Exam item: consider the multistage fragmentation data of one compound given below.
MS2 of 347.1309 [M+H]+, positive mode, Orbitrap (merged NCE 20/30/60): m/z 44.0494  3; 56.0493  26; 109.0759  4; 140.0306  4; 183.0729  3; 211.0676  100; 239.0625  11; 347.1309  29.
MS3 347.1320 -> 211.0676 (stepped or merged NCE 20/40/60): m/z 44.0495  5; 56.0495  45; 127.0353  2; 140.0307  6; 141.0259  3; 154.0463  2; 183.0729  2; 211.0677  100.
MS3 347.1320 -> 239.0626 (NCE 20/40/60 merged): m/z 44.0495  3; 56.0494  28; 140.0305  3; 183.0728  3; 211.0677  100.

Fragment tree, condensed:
C17H17F2N4O2+ -(C7H8N2O)-> C10H9F2N2O+
C17H17F2N4O2+ -(C6H8N2)-> C11H9F2N2O2+
formula	C17H16F2N4O2
smiles	Cc1ccnc(NC(=O)CN2CCN(c3ccc(F)c(F)c3)C2=O)c1
